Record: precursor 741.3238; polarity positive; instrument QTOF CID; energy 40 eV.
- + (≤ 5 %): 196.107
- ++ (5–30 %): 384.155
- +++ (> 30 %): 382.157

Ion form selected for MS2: [2M+Na]+
Neutral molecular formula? C19H25N3O2S
What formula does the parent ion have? C38H50N6NaO4S2+
Substructures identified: amide, tertiary amine, benzene ring, thiophene
Structural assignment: Cc1ccc(C(NC(=O)CN(C)CC(=O)N(C)C)c2cccs2)cc1
